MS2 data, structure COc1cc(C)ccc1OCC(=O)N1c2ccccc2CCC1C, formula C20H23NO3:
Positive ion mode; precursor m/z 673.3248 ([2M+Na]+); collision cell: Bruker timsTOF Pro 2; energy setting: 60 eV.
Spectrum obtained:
146.097 = 5 (C10H12N+) | 147.104 = 3 (C10H13N+) | 160.050 = 24 (C8H9NaO2+) | 160.113 = 6 (C11H14N+) | 168.079 = 9 (C10H11NNa+) | 188.107 = 7 (C12H14NO+) | 189.115 = 5 (C12H15NO+) | 201.053 = 7 (C10H10NaO3+) | 210.089 = 7 (C12H13NNaO+) | 348.157 = 100 (C20H23NNaO3+)
